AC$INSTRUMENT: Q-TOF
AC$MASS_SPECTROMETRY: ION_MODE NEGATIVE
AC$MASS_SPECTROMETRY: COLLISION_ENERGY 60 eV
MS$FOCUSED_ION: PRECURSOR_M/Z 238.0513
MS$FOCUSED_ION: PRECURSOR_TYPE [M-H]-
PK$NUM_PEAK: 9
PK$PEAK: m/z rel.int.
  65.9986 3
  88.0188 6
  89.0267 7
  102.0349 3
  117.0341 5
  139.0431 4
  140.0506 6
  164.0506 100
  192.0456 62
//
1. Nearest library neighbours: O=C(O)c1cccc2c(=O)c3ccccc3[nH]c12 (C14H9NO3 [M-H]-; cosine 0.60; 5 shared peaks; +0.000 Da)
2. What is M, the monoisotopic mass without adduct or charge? 239.0582
3. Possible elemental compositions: C14H9NO3 (+1.4 ppm), C12H11F2NS (+2.3 ppm), C8H15Cl2N3O (-2.7 ppm); 18 CHNOPSFCl formulas within 10 ppm
4. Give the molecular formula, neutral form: C14H9NO3
5. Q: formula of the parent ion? C14H8NO3-
6. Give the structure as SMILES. O=C(O)c1ccc2noc(-c3ccccc3)c2c1
7. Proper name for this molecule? 3-phenyl-2,1-benzoxazole-5-carboxylic acid
